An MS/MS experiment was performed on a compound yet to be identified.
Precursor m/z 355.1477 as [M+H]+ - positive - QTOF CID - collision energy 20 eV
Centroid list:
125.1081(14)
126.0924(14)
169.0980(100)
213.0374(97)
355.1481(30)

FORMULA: C20H22N2O2S
SMILES: O=C(NCCCN1CCCC1=O)c1cc2c(s1)-c1ccccc1CC2
